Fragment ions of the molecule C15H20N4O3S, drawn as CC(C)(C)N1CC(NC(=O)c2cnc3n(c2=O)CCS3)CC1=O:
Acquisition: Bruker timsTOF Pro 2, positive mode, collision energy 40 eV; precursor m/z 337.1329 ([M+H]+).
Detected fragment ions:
# MINOR (≤ 5 %)
113.0172 [C4H5N2S+]
# INTERMEDIATE (5–30 %)
84.0445 [C4H6NO+], 198.0333 [C7H8N3O2S+], 183.0036
# DOMINANT (> 30 %)
181.0071 [C7H5N2O2S+]
Collision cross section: 181.6
